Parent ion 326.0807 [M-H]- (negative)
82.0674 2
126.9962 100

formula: C15H18ClNO5
fragments: 126.9962 C6H4ClO-
smiles: COCC1(C(=O)O)CCCN1C(=O)COc1ccccc1Cl
name: 1-[2-(2-chlorophenoxy)acetyl]-2-(methoxymethyl)pyrrolidine-2-carboxylic acid
instrument: Bruker timsTOF Pro 2
collision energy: 40 eV
ccs: 175.0
